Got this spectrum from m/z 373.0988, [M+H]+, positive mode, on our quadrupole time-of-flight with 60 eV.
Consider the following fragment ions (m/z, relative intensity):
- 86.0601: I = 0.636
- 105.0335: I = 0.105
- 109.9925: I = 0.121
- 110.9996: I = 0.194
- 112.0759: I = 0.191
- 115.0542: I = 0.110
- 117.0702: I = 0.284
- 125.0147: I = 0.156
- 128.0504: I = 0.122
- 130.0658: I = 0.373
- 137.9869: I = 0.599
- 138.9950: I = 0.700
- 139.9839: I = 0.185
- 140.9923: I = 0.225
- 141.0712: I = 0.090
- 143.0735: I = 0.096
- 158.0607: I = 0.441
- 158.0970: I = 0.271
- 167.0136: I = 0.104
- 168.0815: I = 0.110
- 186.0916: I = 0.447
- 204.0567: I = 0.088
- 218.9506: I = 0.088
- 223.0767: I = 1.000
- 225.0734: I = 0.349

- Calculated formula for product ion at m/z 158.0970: C11H12N+
- Identify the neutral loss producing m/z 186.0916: C4H10ClNO3S
- Neutral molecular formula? C16H21ClN2O4S
- Degree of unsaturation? 7
- What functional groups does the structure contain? amide; sulfonamide; benzene ring; piperidine; morpholine; aryl chloride
- Predicted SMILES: O=C(c1cc(S(=O)(=O)N2CCOCC2)ccc1Cl)N1CCCCC1
- Common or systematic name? 4-[4-chloro-3-(piperidine-1-carbonyl)benzenesulfonyl]morpholine
